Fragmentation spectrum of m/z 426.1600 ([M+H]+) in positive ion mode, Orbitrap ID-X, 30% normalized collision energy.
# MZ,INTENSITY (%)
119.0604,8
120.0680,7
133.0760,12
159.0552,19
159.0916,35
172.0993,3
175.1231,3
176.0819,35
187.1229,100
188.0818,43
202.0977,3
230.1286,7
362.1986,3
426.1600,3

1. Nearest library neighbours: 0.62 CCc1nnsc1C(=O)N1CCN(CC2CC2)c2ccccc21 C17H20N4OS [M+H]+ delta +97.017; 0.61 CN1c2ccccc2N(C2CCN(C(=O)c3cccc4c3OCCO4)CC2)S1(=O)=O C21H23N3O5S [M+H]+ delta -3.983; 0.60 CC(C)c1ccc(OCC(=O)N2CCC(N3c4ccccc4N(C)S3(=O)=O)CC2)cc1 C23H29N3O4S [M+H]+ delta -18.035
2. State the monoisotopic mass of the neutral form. 425.1522
3. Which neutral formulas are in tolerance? C21H23N5O3S (+1.3 ppm), C19H28N3O4PS (-2.6 ppm), C18H27ClF3N3OS (+2.8 ppm), C12H30Cl2FN7O2S (-3.7 ppm), C16H29ClF4NO3P (+4.1 ppm); 91 CHNOPSFCl formulas within 5 ppm
4. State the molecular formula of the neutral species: C21H23N5O3S
5. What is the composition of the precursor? C21H24N5O3S+
6. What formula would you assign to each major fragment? 188.0818 C10H10N3O+, 187.1229 C12H15N2+, 176.0819 C9H10N3O+, 159.0916 C10H11N2+, 159.0552 C9H7N2O+
7. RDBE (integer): 13
8. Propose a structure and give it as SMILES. Cc1nc2ccccn2c1C(=O)N1CCC(N2c3ccccc3N(C)S2(=O)=O)CC1
